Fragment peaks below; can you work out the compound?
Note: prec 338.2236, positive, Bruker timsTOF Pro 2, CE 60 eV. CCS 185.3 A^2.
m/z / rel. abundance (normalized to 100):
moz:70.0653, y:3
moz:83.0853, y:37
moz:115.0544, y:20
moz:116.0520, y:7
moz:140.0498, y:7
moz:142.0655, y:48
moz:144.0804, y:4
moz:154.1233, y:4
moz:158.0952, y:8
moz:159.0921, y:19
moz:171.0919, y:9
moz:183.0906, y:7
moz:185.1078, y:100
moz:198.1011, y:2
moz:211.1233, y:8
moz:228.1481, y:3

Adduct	[M+H]+
Fragments	185.1078 C12H13N2+; 142.0655 C10H8N+; 83.0853 C6H11+
Formula	C21H27N3O
Rdbe	10
Smiles	Cc1cc(N2CCN(C(=O)C3CCCCC3)CC2)nc2ccccc12
